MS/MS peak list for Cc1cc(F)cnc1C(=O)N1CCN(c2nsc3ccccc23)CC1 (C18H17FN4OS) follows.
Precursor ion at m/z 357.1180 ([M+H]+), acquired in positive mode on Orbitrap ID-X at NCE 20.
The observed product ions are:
# HIGH, above 30% of base peak
357.117
# MID, 5-30%
156.045	181.077
